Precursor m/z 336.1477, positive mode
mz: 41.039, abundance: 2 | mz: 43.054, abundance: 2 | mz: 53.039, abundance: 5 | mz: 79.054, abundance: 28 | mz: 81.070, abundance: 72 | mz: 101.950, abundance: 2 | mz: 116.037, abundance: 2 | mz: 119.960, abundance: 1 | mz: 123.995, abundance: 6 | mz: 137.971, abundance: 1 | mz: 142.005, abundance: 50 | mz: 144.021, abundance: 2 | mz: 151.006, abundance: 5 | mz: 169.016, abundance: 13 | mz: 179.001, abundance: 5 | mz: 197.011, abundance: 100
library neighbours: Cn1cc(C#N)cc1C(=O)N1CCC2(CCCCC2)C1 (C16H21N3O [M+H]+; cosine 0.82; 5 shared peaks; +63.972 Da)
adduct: [M+H]+
candidate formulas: C10H21F4N5OS (+0.4 ppm), C17H22ClN3O2 (+1.1 ppm), C13H20F3N5S (+3.8 ppm); 24 CHNOPSFCl formulas within 5 ppm
formula: C17H22ClN3O2
precursor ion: C17H23ClN3O2+
fragments: 179.001 C8H4ClN2O+; 151.006 C7H4ClN2+; 81.070 C6H9+; 79.054 C6H7+; 53.039 C4H5+
groups: amide, pyridine, imidazole, aryl chloride
smiles: CC(C)OC1CCC(NC(=O)c2ncc3cc(Cl)ccn23)CC1
instrument: Orbitrap ID-X
collision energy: 60% (normalized)
